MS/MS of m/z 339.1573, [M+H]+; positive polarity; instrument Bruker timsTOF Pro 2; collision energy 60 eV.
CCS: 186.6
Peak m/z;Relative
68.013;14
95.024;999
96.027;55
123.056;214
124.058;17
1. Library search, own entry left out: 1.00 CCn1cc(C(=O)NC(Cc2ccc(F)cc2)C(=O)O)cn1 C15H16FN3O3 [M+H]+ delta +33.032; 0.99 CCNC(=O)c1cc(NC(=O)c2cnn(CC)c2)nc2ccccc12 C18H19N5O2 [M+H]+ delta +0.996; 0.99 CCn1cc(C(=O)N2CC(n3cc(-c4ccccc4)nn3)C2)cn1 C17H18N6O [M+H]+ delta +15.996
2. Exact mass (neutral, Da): 338.1491
3. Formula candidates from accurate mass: C10H23F4N4O2P (+1.6 ppm), C17H18N6O2 (+2.7 ppm), C9H19F5N6O2 (+3.1 ppm), C11H20F2N6O4 (-4.1 ppm), C25H19F (+8.7 ppm); 55 CHNOPSFCl formulas within 10 ppm
4. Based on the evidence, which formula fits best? C17H18N6O2
5. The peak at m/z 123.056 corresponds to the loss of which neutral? C11H12N4O
6. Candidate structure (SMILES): c1(C(N)=O)ccc(-n2cc(C)cn2)c(NC(=O)c2cnn(CC)c2)c1
